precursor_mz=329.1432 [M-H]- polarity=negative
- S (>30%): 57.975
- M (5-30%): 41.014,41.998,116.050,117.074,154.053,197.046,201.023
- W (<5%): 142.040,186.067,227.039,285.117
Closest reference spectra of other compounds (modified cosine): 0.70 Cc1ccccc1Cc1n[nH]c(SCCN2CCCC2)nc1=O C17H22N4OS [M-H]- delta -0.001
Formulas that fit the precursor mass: C15H24FN2O3P (-1.2 ppm), C14H28F2O2S2 (+1.8 ppm), C17H22N4OS (-2.9 ppm); 24 CHNOPSFCl formulas within 5 ppm
Neutral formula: C17H22N4OS
Note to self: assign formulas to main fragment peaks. 285.117 C15H17N4S-, 201.023 C9H5N4S-, 197.046 C10H5N4O-, 142.040 C8H4N3-, 117.074 C6H13S-, 116.050 C8H6N-, 41.998 CNO-
What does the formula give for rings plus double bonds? 9
Top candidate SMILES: CCCCCCSc1nnc2c(n1)OC(C)Nc1ccccc1-2
MS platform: Orbitrap ID-X
Which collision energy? 60% (normalized)
